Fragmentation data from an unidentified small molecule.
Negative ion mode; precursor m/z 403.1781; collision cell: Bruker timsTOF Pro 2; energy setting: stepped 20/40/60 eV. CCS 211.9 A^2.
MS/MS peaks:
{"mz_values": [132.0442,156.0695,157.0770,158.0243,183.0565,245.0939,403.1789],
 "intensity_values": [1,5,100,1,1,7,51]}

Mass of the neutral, [M-H]- basis: 403.1781 + 1.0073 = 404.1854 Da
117 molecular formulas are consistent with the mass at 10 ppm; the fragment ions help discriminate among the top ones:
C16H24N10OS -0.4 ppm, 100%
C23H24N4O3 +1.3 ppm, 100%
C20H25FN4O4 -1.5 ppm, 100%
Result: C23H24N4O3 (+1.3 ppm, RDBE 14). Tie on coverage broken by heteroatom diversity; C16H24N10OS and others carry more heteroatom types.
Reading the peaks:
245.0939 C13H13N2O3-, loss of C10H10N2
157.0770 C10H9N2-, loss of C13H14N2O3
156.0695 C10H8N2-, loss of C13H15N2O3
Bond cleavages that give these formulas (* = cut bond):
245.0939 *C(=O)Nc1ccc(CC(=O)N2CCOCC2)cc1
157.0770 *Cc1ccc(-n2cccn2)cc1
156.0695 *Cc1ccc(-n2cccn2)cc1
Compound: O=C(Cc1ccc(-n2cccn2)cc1)Nc1ccc(CC(=O)N2CCOCC2)cc1; Formula: C23H24N4O3
